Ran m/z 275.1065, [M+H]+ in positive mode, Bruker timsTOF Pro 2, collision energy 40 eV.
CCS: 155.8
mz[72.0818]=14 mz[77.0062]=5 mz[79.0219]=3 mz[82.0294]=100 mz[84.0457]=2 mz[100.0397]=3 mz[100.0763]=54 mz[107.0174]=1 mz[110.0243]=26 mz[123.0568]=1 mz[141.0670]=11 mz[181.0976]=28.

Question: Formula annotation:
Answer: C11H18N2O4S
Question: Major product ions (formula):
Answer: 181.0976 C9H13N2O2+; 110.0243 C5H4NO2+; 100.0763 C5H10NO+; 82.0294 C4H4NO+; 72.0818 C4H10N+
Question: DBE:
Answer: 4
Question: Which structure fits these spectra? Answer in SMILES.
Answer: CCS(=O)(=O)CC(C)N(C)C(=O)c1cc(C)no1
